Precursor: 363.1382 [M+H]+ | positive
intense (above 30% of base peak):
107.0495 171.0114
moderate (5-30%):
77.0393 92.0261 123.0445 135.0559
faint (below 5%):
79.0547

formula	C18H22N2O4S
precursor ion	C18H23N2O4S+
diagnostic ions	77.0393 = phenyl
groups	amide, methoxy, sulfonamide, benzene ring
smiles	COc1ccc(S(=O)(=O)N(C)CC(=O)Nc2c(C)cccc2C)cc1
instrument	Bruker timsTOF Pro 2
collision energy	40 eV
ccs	183.4
